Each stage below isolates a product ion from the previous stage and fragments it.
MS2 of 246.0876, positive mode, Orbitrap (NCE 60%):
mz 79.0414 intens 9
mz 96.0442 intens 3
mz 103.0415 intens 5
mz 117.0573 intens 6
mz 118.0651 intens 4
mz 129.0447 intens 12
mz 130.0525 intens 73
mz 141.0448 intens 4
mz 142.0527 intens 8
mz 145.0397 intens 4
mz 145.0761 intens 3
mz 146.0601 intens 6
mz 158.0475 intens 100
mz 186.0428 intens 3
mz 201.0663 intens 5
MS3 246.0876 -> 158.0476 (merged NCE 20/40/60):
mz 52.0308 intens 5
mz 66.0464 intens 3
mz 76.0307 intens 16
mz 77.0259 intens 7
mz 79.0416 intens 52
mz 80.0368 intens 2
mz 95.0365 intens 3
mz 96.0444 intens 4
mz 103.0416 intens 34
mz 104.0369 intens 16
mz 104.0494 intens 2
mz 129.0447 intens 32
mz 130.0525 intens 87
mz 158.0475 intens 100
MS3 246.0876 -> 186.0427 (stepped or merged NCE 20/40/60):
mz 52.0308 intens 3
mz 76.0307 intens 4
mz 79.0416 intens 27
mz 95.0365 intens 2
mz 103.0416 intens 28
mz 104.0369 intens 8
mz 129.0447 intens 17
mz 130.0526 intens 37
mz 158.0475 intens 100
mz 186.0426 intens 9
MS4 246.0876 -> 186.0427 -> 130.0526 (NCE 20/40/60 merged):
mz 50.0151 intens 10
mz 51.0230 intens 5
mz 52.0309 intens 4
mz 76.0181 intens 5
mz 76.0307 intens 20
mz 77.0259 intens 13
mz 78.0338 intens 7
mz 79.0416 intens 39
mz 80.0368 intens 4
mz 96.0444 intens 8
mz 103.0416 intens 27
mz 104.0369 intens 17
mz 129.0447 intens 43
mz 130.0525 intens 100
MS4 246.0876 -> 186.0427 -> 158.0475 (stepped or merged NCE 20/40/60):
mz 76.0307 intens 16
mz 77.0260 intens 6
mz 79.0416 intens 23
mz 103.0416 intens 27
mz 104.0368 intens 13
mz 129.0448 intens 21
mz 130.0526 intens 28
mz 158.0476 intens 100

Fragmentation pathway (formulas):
C12H12N3O3+ -(C3H6NO2)-> C9H6N2O+
C12H12N3O3+ -(C2H6NO)-> C10H6N2O2+ -(C2O2)-> C8H6N2+
C12H12N3O3+ -(C2H6NO)-> C10H6N2O2+ -(CO)-> C9H6N2O+
1. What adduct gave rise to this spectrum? [M+H]+
2. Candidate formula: C12H11N3O3
3. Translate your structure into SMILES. COc1cc(C(N)=O)nc(-c2ccccn2)c1O
4. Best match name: Dipyrimicin B
